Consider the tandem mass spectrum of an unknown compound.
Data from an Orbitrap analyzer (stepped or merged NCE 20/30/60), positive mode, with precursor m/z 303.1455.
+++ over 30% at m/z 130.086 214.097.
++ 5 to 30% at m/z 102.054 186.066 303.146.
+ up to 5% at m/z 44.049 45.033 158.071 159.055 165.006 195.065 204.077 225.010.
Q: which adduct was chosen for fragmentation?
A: [M+H]+
Q: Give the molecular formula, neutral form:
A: C15H18N4O3
Q: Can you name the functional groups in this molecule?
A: amide; methoxy; pyridine
Q: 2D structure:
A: COCC(=O)NCCCn1nc(-c2cccnc2)ccc1=O
